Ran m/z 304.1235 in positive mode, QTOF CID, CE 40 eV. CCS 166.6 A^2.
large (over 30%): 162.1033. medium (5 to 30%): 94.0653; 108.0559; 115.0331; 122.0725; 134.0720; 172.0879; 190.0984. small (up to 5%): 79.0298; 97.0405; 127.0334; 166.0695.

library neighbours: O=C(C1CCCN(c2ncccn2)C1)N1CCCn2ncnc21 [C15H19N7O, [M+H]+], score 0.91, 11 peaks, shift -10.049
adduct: [M+H]+
formula: C14H17N5OS
smiles: Cc1cnc(NC(=O)C2CCCN(c3cnccn3)C2)s1
